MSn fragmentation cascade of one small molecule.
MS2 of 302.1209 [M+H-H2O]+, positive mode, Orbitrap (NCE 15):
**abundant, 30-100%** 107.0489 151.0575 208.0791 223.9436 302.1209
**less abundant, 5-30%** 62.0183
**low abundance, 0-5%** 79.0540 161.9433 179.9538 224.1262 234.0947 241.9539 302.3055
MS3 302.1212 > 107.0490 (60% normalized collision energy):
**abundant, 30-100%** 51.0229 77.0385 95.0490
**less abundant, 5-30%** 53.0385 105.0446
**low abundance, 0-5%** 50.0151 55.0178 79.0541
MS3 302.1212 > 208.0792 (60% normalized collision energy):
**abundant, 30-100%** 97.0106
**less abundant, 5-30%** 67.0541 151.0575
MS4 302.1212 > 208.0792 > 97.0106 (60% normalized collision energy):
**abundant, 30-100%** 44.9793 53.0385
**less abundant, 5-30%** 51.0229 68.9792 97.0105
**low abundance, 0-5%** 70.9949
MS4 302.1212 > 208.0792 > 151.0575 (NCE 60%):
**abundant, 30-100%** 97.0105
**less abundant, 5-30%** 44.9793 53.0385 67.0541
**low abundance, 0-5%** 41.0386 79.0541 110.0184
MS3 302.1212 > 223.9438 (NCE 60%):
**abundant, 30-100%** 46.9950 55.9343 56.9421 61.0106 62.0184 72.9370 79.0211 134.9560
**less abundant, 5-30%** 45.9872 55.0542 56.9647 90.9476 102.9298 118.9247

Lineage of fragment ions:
C17H20NO2S+ -(C10H13NOS)-> C7H7O+
C17H20NO2S+ -(C6H6O)-> C11H14NOS+ -(C6H9NO)-> C5H5S+
C17H20NO2S+ -(C6H6O)-> C11H14NOS+ -(C2H3NO)-> C9H11S+
1. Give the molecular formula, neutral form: C17H21NO3S
2. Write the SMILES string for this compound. O=C(NCCC(O)c1ccco1)C1(c2cccs2)CCCC1
